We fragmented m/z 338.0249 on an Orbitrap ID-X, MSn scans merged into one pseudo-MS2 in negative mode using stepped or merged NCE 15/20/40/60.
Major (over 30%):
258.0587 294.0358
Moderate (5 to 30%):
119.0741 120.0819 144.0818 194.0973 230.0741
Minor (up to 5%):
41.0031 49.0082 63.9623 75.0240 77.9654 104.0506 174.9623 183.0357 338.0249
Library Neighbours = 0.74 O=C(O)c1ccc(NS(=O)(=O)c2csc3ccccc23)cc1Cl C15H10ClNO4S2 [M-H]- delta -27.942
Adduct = [M-H]-
Neutral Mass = 339.0332
Formula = C15H14ClNO4S
Fragments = 294.0358 C14H13ClNO2S-; 258.0587 C14H12NO2S-; 120.0819 C8H10N-; 119.0741 C8H9N-; 104.0506 C7H6N-; 75.0240 C6H3-
Groups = carboxylic acid, aniline nitrogen, sulfonamide, benzene ring, aryl chloride
Smiles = Cc1ccc(NS(=O)(=O)c2ccc(Cl)c(C(=O)O)c2)cc1C
